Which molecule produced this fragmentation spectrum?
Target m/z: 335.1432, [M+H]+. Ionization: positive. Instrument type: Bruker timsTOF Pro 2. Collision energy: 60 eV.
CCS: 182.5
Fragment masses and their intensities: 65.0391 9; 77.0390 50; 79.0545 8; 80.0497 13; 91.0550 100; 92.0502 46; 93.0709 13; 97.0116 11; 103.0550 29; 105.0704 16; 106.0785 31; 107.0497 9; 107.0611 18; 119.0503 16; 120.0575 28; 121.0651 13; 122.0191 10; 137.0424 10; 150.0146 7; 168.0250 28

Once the [M+H]+ adduct is accounted for, M = 335.1432 - 1.0073 = 334.1359 Da.
For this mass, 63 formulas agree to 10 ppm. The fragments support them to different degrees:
C10H22N8OS2 +0.4 ppm, 100%
C14H23FN2O4S -1.0 ppm, 94%
C17H22N2O3S +2.4 ppm, 100%
C12H23ClN6OS +5.0 ppm, 100%
C11H23N6O2PS +5.5 ppm, 100%
Coverage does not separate C17H22N2O3S from C10H22N8OS2; the formula is C17H22N2O3S (+2.4 ppm, RDBE 8).
Can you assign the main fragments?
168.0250 C8H8O2S+, loss of C9H15N2O
120.0575 C8H8O+, loss of C9H15N2O2S
119.0503 C8H7O+, loss of C9H16N2O2S
107.0611 C6H7N2+, loss of C11H16O3S
106.0785 C8H10+, loss of C9H13N2O3S
103.0550 C8H7+, loss of C9H16N2O3S
92.0502 C6H6N+, loss of C11H17NO3S
91.0550 C7H7+, loss of C10H16N2O3S; benzyl/tropylium
77.0390 C6H5+, loss of C11H18N2O3S; phenyl
We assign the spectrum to 2-ethoxy-5-(propan-2-yl)-N-[(pyridin-2-yl)methyl]benzene-1-sulfonamide, formula C17H22N2O3S, SMILES CCOc1ccc(C(C)C)cc1S(=O)(=O)NCc1ccccn1.
